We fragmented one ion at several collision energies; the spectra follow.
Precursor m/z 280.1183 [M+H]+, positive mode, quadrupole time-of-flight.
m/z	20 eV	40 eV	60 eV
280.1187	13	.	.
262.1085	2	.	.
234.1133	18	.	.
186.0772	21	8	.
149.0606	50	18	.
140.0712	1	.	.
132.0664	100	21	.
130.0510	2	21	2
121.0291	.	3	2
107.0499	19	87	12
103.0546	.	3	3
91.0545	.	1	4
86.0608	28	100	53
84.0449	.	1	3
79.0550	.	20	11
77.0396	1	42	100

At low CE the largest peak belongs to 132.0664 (C5H10NO3+); by high CE, 77.0396 (C6H5+) is largest.
Fragments: 234.1133 C13H16NO3+; 186.0772 C8H12NO4+; 149.0606 C9H9O2+; 132.0664 C5H10NO3+; 130.0510 C5H8NO3+; 107.0499 C7H7O+; 86.0608 C4H8NO+; 79.0550 C6H7+
Formula: C14H17NO5
Smiles: O=C(O)C1COCCN1C(=O)CCOc1ccccc1
